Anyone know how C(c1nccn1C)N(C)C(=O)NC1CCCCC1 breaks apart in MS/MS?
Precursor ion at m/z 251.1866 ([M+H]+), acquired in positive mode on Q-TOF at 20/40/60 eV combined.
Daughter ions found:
strong (>30%): 95.0611 [C5H7N2+] 126.1031 [C6H12N3+]
medium (5-30%): 83.0611 [C4H7N2+]
